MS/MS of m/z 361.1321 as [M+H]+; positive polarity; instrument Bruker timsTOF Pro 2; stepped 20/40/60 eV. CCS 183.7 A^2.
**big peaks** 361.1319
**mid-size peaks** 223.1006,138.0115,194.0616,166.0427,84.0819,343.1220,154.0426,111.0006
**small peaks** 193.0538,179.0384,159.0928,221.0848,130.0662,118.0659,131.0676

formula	C19H21ClN2O3
smiles	O=C(O)c1ccccc1OCCN1CCN(c2ccccc2Cl)CC1
